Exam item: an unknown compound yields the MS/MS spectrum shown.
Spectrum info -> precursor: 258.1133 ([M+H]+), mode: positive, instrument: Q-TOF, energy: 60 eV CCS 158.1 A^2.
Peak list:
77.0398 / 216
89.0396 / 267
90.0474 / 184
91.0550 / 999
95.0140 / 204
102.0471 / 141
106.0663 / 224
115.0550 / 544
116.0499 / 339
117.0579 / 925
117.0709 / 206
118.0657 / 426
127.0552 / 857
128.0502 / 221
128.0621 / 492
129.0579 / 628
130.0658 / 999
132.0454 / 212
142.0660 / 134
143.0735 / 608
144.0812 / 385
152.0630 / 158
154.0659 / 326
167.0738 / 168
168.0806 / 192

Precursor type [M+H]+; M(neutral) = 258.1133 - 1.0073 = 257.1060 Da.
Searched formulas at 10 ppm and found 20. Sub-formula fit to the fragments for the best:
C15H15NO3 +3.2 ppm, 100%
C13H12FN5 -6.4 ppm, 96%
C9H16N5O2P +7.2 ppm, 98%
C8H12FN7O2 +9.2 ppm, 100%
Equal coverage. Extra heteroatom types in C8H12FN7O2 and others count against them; C15H15NO3 stands (+3.2 ppm, RDBE 9).
Product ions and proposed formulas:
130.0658 C9H8N+, loss of C6H8O3
129.0579 C9H7N+, loss of C6H9O3
127.0552 C10H7+, loss of C5H9NO3
117.0579 C8H7N+, loss of C7H9O3
91.0550 C7H7+, loss of C8H9NO3
Final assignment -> 1-({1',2'-dihydrospiro[cyclopropane-1,3'-indol]-1'-yl}carbonyl)cyclopropane-1-carboxylic acid, C15H15NO3, O=C(N1CC2(CC2)c2ccccc21)C1(C(=O)O)CC1
